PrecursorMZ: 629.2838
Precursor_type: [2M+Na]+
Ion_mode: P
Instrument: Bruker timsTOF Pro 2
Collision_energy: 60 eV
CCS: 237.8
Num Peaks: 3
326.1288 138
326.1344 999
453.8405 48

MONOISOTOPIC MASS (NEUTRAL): 303.1471
Write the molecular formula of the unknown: C17H21NO4
What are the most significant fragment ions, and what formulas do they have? 326.1344 C17H21NNaO4+
